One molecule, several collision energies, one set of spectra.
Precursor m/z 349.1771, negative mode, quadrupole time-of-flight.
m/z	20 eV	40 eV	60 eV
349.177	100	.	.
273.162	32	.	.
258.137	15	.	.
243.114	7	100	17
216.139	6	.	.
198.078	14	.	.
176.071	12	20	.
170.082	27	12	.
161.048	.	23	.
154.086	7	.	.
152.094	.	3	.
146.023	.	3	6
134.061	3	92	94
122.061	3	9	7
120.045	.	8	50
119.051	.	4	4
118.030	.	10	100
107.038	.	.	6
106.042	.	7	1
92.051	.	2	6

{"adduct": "[M-H]-", "fragments": "273.162 C16H21N2O2-; 243.114 C14H15N2O2-; 198.078 C9H12NO4-; 176.071 C10H10NO2-; 170.082 C8H12NO3-; 161.048 C9H7NO2-; 134.061 C8H8NO-; 120.045 C7H6NO-", "formula": "C18H26N2O5", "smiles": "COCC1(C(=O)O)CCCN1CC(=O)N(C)Cc1ccc(OC)cc1"}
